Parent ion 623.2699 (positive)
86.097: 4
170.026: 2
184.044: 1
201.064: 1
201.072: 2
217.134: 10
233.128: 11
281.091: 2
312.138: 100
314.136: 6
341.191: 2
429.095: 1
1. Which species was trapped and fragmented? [2M+H]+
2. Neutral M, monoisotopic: 311.1304
3. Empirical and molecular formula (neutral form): C14H21N3O3S
4. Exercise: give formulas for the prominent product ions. 312.138 C14H22N3O3S+, 217.134 C13H17N2O+, 86.097 C5H12N+
5. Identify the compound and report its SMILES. CNS(=O)(=O)c1ccc(CNC(=O)NCC2CCC2)cc1
6. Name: 3-(cyclobutylmethyl)-1-{[4-(methylsulfamoyl)phenyl]methyl}urea
7. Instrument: Bruker timsTOF Pro 2
8. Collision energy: 40 eV
9. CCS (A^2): 241.2
